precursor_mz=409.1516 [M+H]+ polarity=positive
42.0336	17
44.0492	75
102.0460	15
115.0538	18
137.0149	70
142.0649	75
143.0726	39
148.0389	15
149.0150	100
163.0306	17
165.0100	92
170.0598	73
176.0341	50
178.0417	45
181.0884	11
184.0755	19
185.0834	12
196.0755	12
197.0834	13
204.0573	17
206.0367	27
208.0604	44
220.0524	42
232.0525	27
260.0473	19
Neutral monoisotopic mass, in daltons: 408.1452. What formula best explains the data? C20H25ClN2O5. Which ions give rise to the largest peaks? 220.0524 C12H11ClNO+, 208.0604 C10H10NO4+, 206.0367 C11H9ClNO+, 178.0417 C10H9ClN+, 170.0598 C11H8NO+, 143.0726 C10H9N+, 142.0649 C10H8N+, 44.0492 C2H6N+. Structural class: Organoheterocyclic compounds > Pyridines and derivatives > Hydropyridines. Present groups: ester; methoxy; primary amine; benzene ring; aryl chloride. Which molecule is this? Levamlodipine. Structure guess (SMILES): CCOC(=O)C1=C(COCCN)NC(C)=C(C(=O)OC)C1c1ccccc1Cl. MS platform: Orbitrap ID-X. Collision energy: 60% (normalized).
